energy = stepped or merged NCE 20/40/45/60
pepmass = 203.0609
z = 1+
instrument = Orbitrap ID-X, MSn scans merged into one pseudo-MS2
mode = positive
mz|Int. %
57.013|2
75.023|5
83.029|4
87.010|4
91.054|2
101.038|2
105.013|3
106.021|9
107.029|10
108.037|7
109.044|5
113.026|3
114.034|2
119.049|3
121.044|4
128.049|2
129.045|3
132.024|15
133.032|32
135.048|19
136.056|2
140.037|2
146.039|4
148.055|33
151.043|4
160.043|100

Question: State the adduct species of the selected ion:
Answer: [M+H-H2O]+
Question: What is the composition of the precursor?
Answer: C11H8FN2O+
Question: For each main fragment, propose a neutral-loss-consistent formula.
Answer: 160.043 C9H5FN2+, 146.039 C9H5FN+, 109.044 C7H6F+, 108.037 C7H5F+, 107.029 C7H4F+, 75.023 C6H3+
Question: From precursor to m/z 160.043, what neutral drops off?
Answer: C2H3O
Question: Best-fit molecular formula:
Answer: C11H9FN2O2
Question: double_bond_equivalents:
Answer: 8
Question: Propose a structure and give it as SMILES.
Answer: Fc1ccc(-n2ccc(C(=O)O)n2)c(C)c1
